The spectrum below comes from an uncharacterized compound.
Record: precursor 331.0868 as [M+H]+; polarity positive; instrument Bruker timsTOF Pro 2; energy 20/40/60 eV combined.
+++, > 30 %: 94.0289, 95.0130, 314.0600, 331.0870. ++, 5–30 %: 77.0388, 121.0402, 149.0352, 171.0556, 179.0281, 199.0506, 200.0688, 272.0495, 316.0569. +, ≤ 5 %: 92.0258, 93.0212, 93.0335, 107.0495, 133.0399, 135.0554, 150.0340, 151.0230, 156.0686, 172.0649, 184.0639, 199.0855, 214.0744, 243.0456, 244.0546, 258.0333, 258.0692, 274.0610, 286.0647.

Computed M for [M+H]+: 331.0868 - 1.0073 = 330.0795
The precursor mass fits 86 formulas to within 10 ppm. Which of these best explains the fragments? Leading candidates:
C12H15FN4O4S -0.9 ppm, 92%
C15H14N4O3S +2.6 ppm, 96%
C14H16ClFN2O4 +3.8 ppm, 90%
Result: C15H14N4O3S explains the most MS/MS signal at +2.6 ppm, RDBE 11.
Diagnostic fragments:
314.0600 C15H12N3O3S+, loss of ammonia (H3N)
286.0647 C14H12N3O2S+, loss of formamide (or NH3 + CO) (CH3NO)
272.0495 C13H10N3O2S+, loss of C2H5NO
258.0692 C13H12N3OS+, loss of C2H3NO2
107.0495 C7H7O+, loss of C8H8N4O2S
93.0335 C6H5O+, loss of C9H10N4O2S
77.0388 C6H5+, loss of C9H10N4O3S; phenyl
Compound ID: 2-{[5-(furan-2-yl)-4-(4-methoxyphenyl)-4H-1,2,4-triazol-3-yl]sulfanyl}acetamide; molecular formula C15H14N4O3S; SMILES c1cc(OC)ccc1-n1c(SCC(N)=O)nnc1-c1ccco1
